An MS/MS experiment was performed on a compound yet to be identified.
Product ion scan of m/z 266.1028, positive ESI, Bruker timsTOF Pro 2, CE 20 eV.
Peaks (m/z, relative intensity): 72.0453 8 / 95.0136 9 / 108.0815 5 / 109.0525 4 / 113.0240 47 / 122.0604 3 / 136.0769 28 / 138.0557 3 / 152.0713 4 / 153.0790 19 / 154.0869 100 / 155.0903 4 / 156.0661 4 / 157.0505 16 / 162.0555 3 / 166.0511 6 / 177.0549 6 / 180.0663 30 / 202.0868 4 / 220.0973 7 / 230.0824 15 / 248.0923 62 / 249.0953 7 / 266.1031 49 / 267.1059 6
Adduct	[M+H]+
Formula	C13H15NO5
Groups	carboxylic acid, amide, morpholine, furan
Smiles	C1CC1(C(=O)O)C(=O)N1CCOC(c2ccco2)C1
Name	1-[2-(furan-2-yl)morpholine-4-carbonyl]cyclopropane-1-carboxylic acid
